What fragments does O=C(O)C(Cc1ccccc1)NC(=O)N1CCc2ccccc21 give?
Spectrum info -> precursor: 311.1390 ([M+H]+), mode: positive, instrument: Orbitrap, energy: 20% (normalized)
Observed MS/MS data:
120.081 56
146.060 100
173.071 29
222.128 7
248.107 5
265.133 47
311.139 8
